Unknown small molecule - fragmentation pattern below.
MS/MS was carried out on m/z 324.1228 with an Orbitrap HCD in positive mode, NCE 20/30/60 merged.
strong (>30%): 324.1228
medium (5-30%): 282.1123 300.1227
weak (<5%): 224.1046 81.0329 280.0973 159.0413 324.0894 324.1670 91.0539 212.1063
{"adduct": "[M+H]+", "formula": "C19H17NO4", "smiles": "O=c1cc(O)c2c(=O)n(-c3ccccc3)c3c(c2o1)CCCCC3"}
